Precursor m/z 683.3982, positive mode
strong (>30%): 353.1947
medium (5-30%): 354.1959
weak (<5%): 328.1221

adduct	[2M+Na]+
formula	C18H26N4O2
rdbe	8
instrument	Bruker timsTOF Pro 2
collision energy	20 eV
ccs	266.6
